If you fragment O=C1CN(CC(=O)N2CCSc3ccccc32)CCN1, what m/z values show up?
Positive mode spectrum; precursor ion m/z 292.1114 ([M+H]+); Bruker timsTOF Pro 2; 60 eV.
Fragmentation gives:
[85.0771,100] <C4H9N2+>
[109.0112,4] <C6H5S+>
[113.0721,5] <C5H9N2O+>
[118.0661,3] <C8H8N+>
[124.0219,6] <C6H6NS+>
[130.0659,5] <C9H8N+>
[136.0219,19] <C7H6NS+>
[149.0297,2] <C8H7NS+>
[162.0395,5] <C9H8NS+>
[164.0534,12] <C9H10NS+>
